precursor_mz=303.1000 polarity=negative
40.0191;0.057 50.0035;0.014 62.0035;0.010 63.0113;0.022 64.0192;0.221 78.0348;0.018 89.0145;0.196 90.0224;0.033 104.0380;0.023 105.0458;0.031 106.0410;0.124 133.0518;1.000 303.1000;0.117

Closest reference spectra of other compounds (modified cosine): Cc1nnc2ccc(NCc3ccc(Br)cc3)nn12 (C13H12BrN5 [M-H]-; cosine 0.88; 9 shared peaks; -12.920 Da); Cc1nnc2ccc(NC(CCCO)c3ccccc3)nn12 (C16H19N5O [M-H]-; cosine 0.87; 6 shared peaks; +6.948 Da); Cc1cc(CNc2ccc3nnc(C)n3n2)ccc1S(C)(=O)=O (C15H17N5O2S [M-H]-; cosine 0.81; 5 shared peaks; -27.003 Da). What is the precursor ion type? [M-H]-. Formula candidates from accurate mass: C16H12N6O (+0.1 ppm), C9H22Cl2N4O3 (+1.3 ppm), C9H18F2N2O7 (-3.1 ppm), C15H25ClS2 (-4.4 ppm); 27 CHNOPSFCl formulas within 5 ppm. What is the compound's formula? C16H12N6O. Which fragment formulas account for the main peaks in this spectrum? 133.0518 C6H5N4-. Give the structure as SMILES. Cc1nnc2ccc(C(=O)Nc3cccc4ncccc34)nn12. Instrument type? Orbitrap ID-X, MSn scans merged into one pseudo-MS2. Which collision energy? stepped or merged NCE 20/30/40/60.
